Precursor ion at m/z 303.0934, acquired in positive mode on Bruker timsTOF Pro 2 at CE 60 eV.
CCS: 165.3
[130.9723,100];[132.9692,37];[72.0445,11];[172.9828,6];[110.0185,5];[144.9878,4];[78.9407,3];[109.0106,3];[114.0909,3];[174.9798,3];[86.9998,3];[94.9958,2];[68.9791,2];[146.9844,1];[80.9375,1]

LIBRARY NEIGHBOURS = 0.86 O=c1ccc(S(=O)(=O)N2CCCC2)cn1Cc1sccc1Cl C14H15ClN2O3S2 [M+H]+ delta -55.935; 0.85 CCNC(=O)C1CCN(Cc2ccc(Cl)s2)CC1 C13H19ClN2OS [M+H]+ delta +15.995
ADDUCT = [M+H]+
NEUTRAL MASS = 302.0856
CANDIDATE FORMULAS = C8H16F2N4O4S (+0.3 ppm), C13H19ClN2O2S (+1.8 ppm), C16H12F2N2O2 (-1.9 ppm), C19H11FN2O (+1.9 ppm), C10H14F4N2O4 (-9.4 ppm); 55 CHNOPSFCl formulas within 10 ppm
FORMULA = C13H19ClN2O2S
SMILES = CC(C)NC(=O)CCNC(=O)CCc1cc(Cl)cs1
NAME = 3-[3-(4-chlorothiophen-2-yl)propanamido]-N-(propan-2-yl)propanamide
